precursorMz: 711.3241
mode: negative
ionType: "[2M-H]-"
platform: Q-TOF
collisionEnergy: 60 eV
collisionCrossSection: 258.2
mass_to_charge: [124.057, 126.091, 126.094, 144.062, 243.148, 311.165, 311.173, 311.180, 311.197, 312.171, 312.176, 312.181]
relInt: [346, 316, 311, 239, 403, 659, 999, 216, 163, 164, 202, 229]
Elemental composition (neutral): C16H22F2N4O3
Inferred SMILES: n1nn(C2CCN(C(=O)C3CC(C)(C)C3)CC2)c(C(F)F)c1C(=O)O
